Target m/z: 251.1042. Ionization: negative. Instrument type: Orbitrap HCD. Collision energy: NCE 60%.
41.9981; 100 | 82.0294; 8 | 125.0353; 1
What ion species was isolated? [M-H]-
Neutral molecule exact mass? 252.1110
Which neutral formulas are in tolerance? C12H16N2O4 (+1.9 ppm), C13H12N6 (-3.4 ppm), C15H15F3 (-4.4 ppm); 7 CHNOPSFCl formulas within 5 ppm
Based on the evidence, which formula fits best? C12H16N2O4
Formula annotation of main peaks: 82.0294 C4H4NO-; 41.9981 CNO-
Which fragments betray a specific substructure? 41.9981 = cyanate
What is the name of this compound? 2-(cyclopropylmethyl)-3-[(4-methyl-1,3-oxazol-5-yl)formamido]propanoic acid
Molecular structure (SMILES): Cc1ncoc1C(=O)NCC(CC1CC1)C(=O)O
